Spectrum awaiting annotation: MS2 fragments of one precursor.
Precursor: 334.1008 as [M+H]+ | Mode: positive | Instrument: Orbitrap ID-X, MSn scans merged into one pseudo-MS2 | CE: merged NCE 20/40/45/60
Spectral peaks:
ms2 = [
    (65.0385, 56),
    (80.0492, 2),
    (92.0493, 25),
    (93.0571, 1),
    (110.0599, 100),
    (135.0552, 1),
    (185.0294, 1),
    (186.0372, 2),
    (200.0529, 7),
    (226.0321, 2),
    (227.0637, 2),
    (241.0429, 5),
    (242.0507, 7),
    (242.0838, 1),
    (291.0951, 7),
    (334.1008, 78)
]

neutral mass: 333.0936
precursor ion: C19H16N3OS+
formula: C19H15N3OS
class: Thienopyrimidines
smiles: Cc1ccc(-c2csc3c(=O)n(Cc4ccccn4)cnc23)cc1
name: 7-(4-METHYLPHENYL)-3-[(PYRIDIN-2-YL)METHYL]-3H,4H-THIENO[3,2-D]PYRIMIDIN-4-ONE
